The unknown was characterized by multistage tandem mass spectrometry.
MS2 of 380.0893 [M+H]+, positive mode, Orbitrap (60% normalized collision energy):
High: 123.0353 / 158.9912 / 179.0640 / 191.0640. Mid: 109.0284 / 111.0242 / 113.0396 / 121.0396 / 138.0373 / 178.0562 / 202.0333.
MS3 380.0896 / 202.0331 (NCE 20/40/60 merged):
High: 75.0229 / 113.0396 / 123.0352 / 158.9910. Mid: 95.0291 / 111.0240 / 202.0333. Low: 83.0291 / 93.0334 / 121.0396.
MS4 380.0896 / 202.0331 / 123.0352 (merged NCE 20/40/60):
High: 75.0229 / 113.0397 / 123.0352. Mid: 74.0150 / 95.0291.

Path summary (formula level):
C17H19FN3O2S2+, minus C9H10N2S gives C8H9FNO2S+
Q: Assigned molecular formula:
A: C17H18FN3O2S2
Q: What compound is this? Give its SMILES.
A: n1c(C)c(-c2cccs2)c(C)n1CCNS(=O)(=O)c1ccccc1F
